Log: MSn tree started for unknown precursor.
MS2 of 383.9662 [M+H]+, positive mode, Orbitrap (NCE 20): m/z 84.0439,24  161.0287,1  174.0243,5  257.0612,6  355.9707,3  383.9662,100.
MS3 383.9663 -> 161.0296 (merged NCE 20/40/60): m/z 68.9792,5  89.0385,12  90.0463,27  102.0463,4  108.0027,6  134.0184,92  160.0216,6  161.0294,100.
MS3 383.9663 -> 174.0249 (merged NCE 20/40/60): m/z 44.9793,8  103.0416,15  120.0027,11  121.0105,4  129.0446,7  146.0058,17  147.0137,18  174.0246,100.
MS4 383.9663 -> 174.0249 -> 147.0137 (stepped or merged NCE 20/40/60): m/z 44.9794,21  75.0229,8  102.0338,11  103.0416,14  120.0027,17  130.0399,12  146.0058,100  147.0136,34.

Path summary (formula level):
C13H11IN3OS+ -(C4H4IN2O)-> C9H7NS+
C13H11IN3OS+ -(C4H5INO)-> C9H6N2S+ -(CHN)-> C8H5NS+
{"formula": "C13H10IN3OS", "class": "Thiazoles", "smiles": "c1(-c2ccc(I)cc2)csc(N2N=C(C)CC2=O)n1"}
